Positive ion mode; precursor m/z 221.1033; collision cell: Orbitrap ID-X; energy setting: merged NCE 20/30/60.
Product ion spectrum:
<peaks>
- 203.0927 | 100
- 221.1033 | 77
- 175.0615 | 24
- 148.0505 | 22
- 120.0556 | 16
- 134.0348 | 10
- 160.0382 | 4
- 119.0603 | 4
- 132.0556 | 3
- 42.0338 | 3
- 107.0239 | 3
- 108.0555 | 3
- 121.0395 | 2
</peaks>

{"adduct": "[M+H]+", "neutral_mass": "220.0960", "formula": "C10H12N4O2", "precursor_ion": "C10H13N4O2+", "smiles": "CCn1cc(C(=O)O)c(-c2cnn(C)c2)n1"}
